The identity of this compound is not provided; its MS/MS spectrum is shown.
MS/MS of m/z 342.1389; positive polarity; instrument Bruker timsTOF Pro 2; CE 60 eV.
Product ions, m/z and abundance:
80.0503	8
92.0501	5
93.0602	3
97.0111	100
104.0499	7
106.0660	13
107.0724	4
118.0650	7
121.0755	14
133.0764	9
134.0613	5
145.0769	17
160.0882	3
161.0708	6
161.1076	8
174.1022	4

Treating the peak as [M+H]+ leaves a neutral of 342.1389 - 1.0073 = 341.1316 Da.
Mass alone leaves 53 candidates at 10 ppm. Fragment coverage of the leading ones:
C14H20FN5O2S -1.6 ppm, 100%
C17H19N5OS +1.7 ppm, 100%
C15H24N3O2PS -3.1 ppm, 100%
C16H24ClN3OS -3.6 ppm, 100%
Tie-break: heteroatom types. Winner C17H19N5OS (+1.7 ppm, RDBE 11); runner-up C14H20FN5O2S needs more element kinds.
Top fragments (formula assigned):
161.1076 C10H13N2+, loss of C7H7N3OS
145.0769 C9H9N2+, loss of C8H11N3OS
133.0764 C8H9N2+, loss of C9H11N3OS
121.0755 C7H9N2+, loss of C10H11N3OS
106.0660 C7H8N+, loss of C10H12N4OS
97.0111 C5H5S+, loss of C12H15N5O
80.0503 C5H6N+, loss of C12H14N4OS
Cleavage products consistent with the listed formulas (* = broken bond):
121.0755 *N(*)C(C)c1ccncc1
106.0660 *C(C)c1ccncc1
97.0111 *Cc1cccs1
80.0503 *c1ccncc1
Everything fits n1ccc(C(C)N(CC)C(=O)c2cn(Cc3cccs3)nn2)cc1, a C17H19N5OS molecule.
Similar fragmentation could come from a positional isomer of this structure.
